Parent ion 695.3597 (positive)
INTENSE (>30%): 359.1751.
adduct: [2M+Na]+
neutral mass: 336.1849
formula: C18H25FN2O3
precursor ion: C36H50F2N4NaO6+
instrument: Bruker timsTOF Pro 2
collision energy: 20 eV
ccs: 254.7
